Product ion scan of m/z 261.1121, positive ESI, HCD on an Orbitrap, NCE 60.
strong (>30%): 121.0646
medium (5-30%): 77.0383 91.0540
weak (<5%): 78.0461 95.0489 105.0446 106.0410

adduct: [M+H]+
formula: C15H16O4
name: 7,8-Dihydroyangonin
smiles: COc1ccc(CCc2cc(OC)cc(=O)o2)cc1
